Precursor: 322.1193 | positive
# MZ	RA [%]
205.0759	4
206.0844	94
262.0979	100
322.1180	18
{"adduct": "[M+H]+", "candidate_formulas": "C18H15N3O3 (+2.1 ppm), C7H18ClF2N7O3 (-2.3 ppm), C8H21F2N5O2S2 (+4.8 ppm), C9H21ClFN3O6 (+5.4 ppm), C11H12FN9O2 (+6.9 ppm); 52 CHNOPSFCl formulas within 10 ppm", "formula": "C18H15N3O3", "fragments": "262.0979 C16H12N3O+, 206.0844 C14H10N2+, 205.0759 C14H9N2+", "smiles": "COC(=O)CNC(=O)c1cc(-c2ccncc2)nc2ccccc12", "instrument": "Bruker timsTOF Pro 2", "collision_energy": "40 eV", "ccs": "184.3"}
